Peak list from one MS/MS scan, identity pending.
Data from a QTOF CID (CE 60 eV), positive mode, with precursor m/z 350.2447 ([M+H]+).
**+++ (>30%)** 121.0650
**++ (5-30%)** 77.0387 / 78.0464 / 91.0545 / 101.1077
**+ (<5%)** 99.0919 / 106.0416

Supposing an [M+H]+ ion, M works out to 350.2447 - 1.0073 = 349.2374 Da.
Against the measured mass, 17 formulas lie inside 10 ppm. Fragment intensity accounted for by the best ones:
C19H31N3O3 +2.5 ppm, 100%
C17H28FN7 -4.6 ppm, 100%
C24H31NO -9.0 ppm, 94%
The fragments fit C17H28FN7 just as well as C19H31N3O3, but the true formula is C19H31N3O3 (+2.5 ppm, RDBE 6).
Annotated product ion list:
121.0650 C8H9O+, loss of C11H23N3O2; methoxybenzyl
101.1077 C5H13N2+, loss of C14H19NO3
91.0545 C7H7+, loss of C12H25N3O3; benzyl/tropylium
78.0464 C6H6+, loss of C13H26N3O3
77.0387 C6H5+, loss of C13H27N3O3; phenyl
Structural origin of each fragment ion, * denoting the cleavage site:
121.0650 *Cc1ccc(OC)cc1
101.1077 *N1CCN(C)CC1
91.0545 *Cc1ccc(*)cc1
78.0464 *c1ccc(*)cc1
Everything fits 2-[(4-methoxyphenyl)methoxy]-N-[2-methyl-2-(4-methylpiperazin-1-yl)propyl]acetamide, C19H31N3O3, SMILES COc1ccc(COCC(=O)NCC(C)(C)N2CCN(C)CC2)cc1.
